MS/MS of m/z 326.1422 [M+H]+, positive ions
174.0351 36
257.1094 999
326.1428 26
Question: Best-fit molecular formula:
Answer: C17H16FN5O
Question: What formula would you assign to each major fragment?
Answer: 257.1094 C15H14FN2O+; 174.0351 C10H5FNO+
Question: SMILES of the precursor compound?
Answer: c1c(C(=O)N2CCCC2Cn2ccnn2)cnc2ccc(F)cc12
Question: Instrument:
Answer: Bruker timsTOF Pro 2
Question: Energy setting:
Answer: 20 eV
Question: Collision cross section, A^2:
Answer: 174.3
